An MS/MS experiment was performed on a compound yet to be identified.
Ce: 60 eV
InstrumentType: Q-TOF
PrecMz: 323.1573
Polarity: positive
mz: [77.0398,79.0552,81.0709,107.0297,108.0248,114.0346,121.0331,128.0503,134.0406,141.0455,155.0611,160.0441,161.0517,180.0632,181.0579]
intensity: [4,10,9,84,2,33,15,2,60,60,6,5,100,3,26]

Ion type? [M+H]+
Monoisotopic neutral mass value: 322.1493
The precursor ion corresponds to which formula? C17H21F2N2O2+
Annotate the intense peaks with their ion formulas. 181.0579 C9H7F2N2+, 180.0632 C10H8F2N+, 107.0297 C7H4F+, 81.0709 C6H9+
Can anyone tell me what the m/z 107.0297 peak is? C7H4F+
For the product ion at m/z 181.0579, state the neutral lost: C8H14O2
Which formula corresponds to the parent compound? C17H20F2N2O2
Rings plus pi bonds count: 8
Groups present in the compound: aniline nitrogen, nitrile, benzene ring
Write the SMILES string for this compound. N#Cc1c(C(F)F)cccc1N1CCOC2(CCOCC2)CC1
